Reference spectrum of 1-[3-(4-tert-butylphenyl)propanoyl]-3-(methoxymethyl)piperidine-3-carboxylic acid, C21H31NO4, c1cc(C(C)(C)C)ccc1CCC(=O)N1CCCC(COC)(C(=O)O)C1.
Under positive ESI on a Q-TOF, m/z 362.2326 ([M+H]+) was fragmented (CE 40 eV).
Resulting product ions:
mz,intensity,formula
96.082,819,C6H10N+
105.071,54,C8H9+
113.060,24,C6H9O2+
124.077,999,C7H10NO+
127.076,109,C7H11O2+
128.108,524,C7H14NO+
132.094,25,C10H12+
133.066,424,C9H9O+
142.087,48,C7H12NO2+
147.118,362,C11H15+
156.103,584,C8H14NO2+
174.113,730,C8H16NO3+
Collision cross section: 194.5
